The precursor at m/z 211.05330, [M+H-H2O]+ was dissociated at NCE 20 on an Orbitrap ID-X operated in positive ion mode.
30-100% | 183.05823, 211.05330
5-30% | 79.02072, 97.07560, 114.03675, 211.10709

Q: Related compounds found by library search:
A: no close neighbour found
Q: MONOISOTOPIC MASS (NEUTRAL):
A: 228.0569
Q: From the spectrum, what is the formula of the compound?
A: C9H12N2O3S
Q: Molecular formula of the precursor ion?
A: C9H11N2O2S+
Q: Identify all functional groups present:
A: carboxylic acid, thioether, pyrrolidine
Q: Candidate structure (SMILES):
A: C1CCCN1C1=NC(=O)C(CC(=O)O)S1
